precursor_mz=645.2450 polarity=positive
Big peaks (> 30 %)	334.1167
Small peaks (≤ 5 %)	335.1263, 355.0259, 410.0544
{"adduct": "[2M+Na]+", "formula": "C17H17N3O3", "fragments": "334.1167 C17H17N3NaO3+", "instrument": "Bruker timsTOF Pro 2", "collision_energy": "40 eV", "ccs": "247.8"}
